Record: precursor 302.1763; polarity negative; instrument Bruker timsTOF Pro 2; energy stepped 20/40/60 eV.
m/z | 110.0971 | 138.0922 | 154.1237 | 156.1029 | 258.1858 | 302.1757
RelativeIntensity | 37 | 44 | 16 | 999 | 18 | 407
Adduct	[M-H]-
Formula	C18H25NO3
Smiles	O=C(O)CCC1CCCCN1C(=O)CCCc1ccccc1
Name	3-[1-(4-phenylbutanoyl)piperidin-2-yl]propanoic acid
